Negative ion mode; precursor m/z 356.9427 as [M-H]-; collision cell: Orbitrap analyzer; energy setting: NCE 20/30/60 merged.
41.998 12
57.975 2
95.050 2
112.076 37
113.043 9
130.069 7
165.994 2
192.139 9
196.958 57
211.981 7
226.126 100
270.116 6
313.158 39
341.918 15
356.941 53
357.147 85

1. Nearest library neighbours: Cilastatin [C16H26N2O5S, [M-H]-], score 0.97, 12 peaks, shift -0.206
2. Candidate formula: C14H9Cl3N2OS
3. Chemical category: Ethers
4. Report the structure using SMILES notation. CSc1nc2cc(Oc3cccc(Cl)c3Cl)c(Cl)cc2[nH]1
5. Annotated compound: Triclabendazole
